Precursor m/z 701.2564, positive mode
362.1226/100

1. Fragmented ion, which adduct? [2M+Na]+
2. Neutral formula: C17H17N5O3
3. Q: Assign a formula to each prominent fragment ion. 362.1226 C17H17N5NaO3+
4. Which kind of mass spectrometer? Bruker timsTOF Pro 2
5. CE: 20 eV
6. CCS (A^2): 294.4
